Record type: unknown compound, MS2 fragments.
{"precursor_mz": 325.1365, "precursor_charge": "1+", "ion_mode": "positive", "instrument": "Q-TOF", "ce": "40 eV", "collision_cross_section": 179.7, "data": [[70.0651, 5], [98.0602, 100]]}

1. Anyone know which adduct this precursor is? [M+H]+
2. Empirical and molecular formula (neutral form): C16H18F2N2O3
3. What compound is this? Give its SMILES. Fc1cc(C2CN(C(=O)C3CCC(=O)N3C)CCO2)ccc1F
